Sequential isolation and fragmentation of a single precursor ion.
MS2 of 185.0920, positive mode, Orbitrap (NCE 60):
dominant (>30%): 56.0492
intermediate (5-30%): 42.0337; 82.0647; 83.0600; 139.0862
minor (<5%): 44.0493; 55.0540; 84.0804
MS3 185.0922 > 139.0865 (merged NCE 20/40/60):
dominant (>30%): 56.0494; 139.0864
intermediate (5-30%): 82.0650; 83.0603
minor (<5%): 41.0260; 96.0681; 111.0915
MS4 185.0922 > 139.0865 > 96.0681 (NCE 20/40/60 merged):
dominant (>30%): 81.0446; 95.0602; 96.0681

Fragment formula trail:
C8H13N2O3+ -(CH2O2)-> C7H11N2O+ -(C2H3O)-> C5H8N2+
Precursor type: [M+H]+. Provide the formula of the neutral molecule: C8H12N2O3. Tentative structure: O=C(O)CN1CCN(C2CC2)C1=O. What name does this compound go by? 2-(3-cyclopropyl-2-oxoimidazolidin-1-yl)acetic acid.
